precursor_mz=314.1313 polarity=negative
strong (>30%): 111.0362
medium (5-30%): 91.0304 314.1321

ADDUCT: [M-H]-
NEUTRAL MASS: 315.1383
FORMULA: C17H18FN3O2
GROUPS: urea, benzene ring, pyridine, aryl fluoride
SMILES: O=C(NCc1ccccc1OC1CCC1)Nc1ccncc1F
INSTRUMENT: Bruker timsTOF Pro 2
COLLISION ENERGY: stepped 20/40/60 eV
CCS: 176.3
